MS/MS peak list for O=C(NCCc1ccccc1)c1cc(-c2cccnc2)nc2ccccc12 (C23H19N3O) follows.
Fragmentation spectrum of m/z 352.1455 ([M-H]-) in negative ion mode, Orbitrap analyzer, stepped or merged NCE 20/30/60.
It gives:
# mass/charge	Height	label
204.0685	0.158	C14H8N2-
205.0760	1.000	C14H9N2-
223.0865	0.134
352.1432	0.170	C23H18N3O-
